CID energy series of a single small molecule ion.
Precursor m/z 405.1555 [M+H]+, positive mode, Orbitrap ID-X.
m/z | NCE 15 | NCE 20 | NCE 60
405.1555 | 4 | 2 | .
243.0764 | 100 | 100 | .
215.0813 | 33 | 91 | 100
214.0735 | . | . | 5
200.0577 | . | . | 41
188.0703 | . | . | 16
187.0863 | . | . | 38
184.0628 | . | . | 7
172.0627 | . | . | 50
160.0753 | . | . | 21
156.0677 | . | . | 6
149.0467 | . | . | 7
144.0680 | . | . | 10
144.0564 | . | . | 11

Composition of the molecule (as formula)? C22H20N4O4. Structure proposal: CCOc1ccc(-c2noc(Cn3nc(-c4cccc(OC)c4)ccc3=O)n2)cc1. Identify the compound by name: 2-{[3-(4-ETHOXYPHENYL)-1,2,4-OXADIAZOL-5-YL]METHYL}-6-(3-METHOXYPHENYL)-2,3-DIHYDROPYRIDAZIN-3-ONE.
